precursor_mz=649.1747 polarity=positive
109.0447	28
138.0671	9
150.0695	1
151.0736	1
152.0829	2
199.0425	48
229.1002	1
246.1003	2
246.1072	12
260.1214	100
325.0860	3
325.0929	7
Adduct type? [2M+H]+
Formula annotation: C16H17FO4S
Elucidated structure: COc1cc(C)c(S(=O)(=O)Cc2cccc(F)c2)cc1OC
Instrument: Bruker timsTOF Pro 2
Energy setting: 40 eV
CCS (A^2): 235.0
